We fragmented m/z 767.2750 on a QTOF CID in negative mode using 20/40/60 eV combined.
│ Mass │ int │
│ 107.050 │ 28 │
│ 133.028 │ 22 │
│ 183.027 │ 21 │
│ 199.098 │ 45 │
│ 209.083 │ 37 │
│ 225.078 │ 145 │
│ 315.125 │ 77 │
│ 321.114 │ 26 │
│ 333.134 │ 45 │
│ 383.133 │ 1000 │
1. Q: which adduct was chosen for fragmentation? [2M-H]-
2. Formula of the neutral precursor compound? C20H18F2N4O2
3. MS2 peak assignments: 383.133 C20H17F2N4O2-; 315.125 C19H15N4O-; 225.078 C12H9N4O-; 209.083 C12H9N4-; 199.098 C11H11N4-
4. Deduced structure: O=C(Cc1ccccc1OC(F)F)Nc1cccc(-c2nc(C3CC3)n[nH]2)c1
